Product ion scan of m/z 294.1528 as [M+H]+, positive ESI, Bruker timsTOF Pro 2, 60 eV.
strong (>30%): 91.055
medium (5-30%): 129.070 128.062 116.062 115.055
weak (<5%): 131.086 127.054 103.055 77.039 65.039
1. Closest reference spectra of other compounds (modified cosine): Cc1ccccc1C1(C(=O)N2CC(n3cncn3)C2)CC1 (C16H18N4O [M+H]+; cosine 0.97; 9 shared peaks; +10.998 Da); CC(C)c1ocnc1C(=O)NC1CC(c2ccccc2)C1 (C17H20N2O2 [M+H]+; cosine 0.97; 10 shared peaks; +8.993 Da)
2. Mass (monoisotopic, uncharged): 293.1449
3. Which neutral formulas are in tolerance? C9H23N7S2 (-0.4 ppm), C16H23NO2S (+2.0 ppm), C13H27NO2S2 (-9.5 ppm); 14 CHNOPSFCl formulas within 10 ppm
4. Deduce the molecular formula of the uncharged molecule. C16H23NO2S
5. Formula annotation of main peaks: 131.086 C10H11+, 129.070 C10H9+, 128.062 C10H8+, 116.062 C9H8+, 115.055 C9H7+, 103.055 C8H7+, 91.055 C7H7+, 65.039 C5H5+
6. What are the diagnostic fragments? 91.055 = benzyl/tropylium
7. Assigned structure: C1(C)(CS(C)(=O)=O)CN(CC2CC2c2ccccc2)C1
